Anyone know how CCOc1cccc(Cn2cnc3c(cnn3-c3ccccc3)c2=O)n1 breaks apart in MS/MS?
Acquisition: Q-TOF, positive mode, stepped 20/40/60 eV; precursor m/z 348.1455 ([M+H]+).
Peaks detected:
Big peaks [> 30 %]:
348.1463 320.1147 108.0448 80.0498
Mid-size peaks [5–30 %]:
302.1038 186.0669 136.0761 81.0338
Small peaks [≤ 5 %]:
184.0760 77.0389
Ion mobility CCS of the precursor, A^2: 185.3
